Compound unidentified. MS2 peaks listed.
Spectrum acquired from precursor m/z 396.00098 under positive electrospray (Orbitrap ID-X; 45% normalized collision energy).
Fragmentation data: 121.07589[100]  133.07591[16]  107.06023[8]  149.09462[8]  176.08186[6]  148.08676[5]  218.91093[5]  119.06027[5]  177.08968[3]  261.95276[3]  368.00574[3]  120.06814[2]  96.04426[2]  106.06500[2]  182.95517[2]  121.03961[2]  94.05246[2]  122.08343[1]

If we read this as [M+H]+, the neutral should be 396.00098 - 1.0073 = 394.9937 Da.
Elemental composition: C15H14BrN3O3S, -0.6 ppm, RDBE 10.
So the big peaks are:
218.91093 C6H4BrO2S+, loss of C9H11N3O
177.08968 C9H11N3O+, loss of C6H4BrO2S
176.08186 C9H10N3O+, loss of C6H5BrO2S
149.09462 C8H11N3+, loss of C7H4BrO3S
148.08676 C8H10N3+, loss of C7H5BrO3S
133.07591 C8H9N2+, loss of C7H6BrNO3S
121.07589 C7H9N2+, loss of C8H6BrNO3S
119.06027 C7H7N2+, loss of C8H8BrNO3S
107.06023 C6H7N2+, loss of C9H8BrNO3S
Annotated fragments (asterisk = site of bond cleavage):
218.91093 *S(=O)(=O)c1ccc(Br)cc1
177.08968 *N1CCN(c2ccccn2)C(=O)C1
176.08186 *N1CCN(c2ccccn2)C(=O)C1
121.07589 *CCN(*)c1ccccn1
Our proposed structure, O=C1CN(S(=O)(=O)c2ccc(Br)cc2)CCN1c1ccccn1, matches the formula C15H14BrN3O3S.
